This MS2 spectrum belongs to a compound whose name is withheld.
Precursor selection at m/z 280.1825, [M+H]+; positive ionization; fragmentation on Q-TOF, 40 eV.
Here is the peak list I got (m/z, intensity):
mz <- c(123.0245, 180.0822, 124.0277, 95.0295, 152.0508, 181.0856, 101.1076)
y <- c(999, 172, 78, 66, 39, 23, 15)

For [M+H]+ the neutral molecule weighs 280.1825 - 1.0073 = 279.1752.
9 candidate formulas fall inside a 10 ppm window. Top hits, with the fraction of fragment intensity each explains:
C15H22FN3O +1.9 ppm, 93%
C18H21N3 +6.0 ppm, 88%
C8H19F2N9 +7.4 ppm, 88%
C10H25N5O2S +8.3 ppm, 9%
Evidence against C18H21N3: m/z 95.0295 is matched only by C6H4F+ from C15H22FN3O.
Assigned: C15H22FN3O; ppm error +1.9; rings + double bonds 6.
Taking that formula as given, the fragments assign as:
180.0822 C10H11FNO+, loss of C5H12N2
152.0508 C8H7FNO+, loss of C7H16N2
123.0245 C7H4FO+, loss of C8H19N3
95.0295 C6H4F+, loss of C9H19N3O
Conclusion: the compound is CN1CCN(CCCNC(=O)c2cccc(F)c2)CC1, formula C15H22FN3O.
